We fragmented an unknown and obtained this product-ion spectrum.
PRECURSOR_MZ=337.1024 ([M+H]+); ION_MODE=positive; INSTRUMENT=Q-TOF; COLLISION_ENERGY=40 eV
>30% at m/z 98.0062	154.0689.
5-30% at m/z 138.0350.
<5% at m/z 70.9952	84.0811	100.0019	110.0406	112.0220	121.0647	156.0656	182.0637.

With [M+H]+ as the ion type, we get M = 337.1024 - 1.0073 = 336.0951.
Mass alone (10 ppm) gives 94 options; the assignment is C16H17FN2O3S, error +2.2 ppm, RDBE 9.
Sub-formulas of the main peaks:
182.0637 C9H12NOS+, loss of C7H6FNO2
154.0689 C8H12NS+, loss of C8H6FNO3
138.0350 C7H5FNO+, loss of C9H13NO2S
98.0062 C4H4NS+, loss of C12H14FNO3
Substructure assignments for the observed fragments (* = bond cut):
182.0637 *C(=O)Cc1csc(C(C)(C)C)n1
154.0689 *Cc1csc(C(C)(C)C)n1
98.0062 *Cc1csc(*)n1
Compound: CC(C)(C)c1nc(CC(=O)Nc2cc(C(=O)O)ccc2F)cs1; Formula: C16H17FN2O3S
